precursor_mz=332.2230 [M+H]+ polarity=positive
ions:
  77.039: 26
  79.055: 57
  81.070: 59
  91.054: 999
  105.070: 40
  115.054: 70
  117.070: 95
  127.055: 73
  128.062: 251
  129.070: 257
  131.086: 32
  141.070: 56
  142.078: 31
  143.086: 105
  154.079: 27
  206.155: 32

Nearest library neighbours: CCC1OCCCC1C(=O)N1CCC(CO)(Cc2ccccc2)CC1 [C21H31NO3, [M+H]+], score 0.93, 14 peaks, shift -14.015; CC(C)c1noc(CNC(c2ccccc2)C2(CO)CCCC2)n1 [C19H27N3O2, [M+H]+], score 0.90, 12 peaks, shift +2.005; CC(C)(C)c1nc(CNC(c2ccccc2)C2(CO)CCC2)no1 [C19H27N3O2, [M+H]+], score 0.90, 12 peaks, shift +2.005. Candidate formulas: C20H29NO3 (+3.0 ppm), C18H26FN5 (-4.5 ppm), C14H30N5O2P (+6.1 ppm), C15H27F2N5O (-8.0 ppm); 12 CHNOPSFCl formulas within 10 ppm. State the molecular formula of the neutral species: C20H29NO3. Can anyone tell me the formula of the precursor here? C20H30NO3+. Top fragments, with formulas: 143.086 C11H11+, 129.070 C10H9+, 128.062 C10H8+, 127.055 C10H7+, 117.070 C9H9+, 115.054 C9H7+, 91.054 C7H7+, 81.070 C6H9+. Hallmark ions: 91.054 = benzyl/tropylium. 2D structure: CC1OCCCC1C(=O)N1CCC(CO)(Cc2ccccc2)CC1. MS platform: Bruker timsTOF Pro 2. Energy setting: 60 eV. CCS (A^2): 178.2.
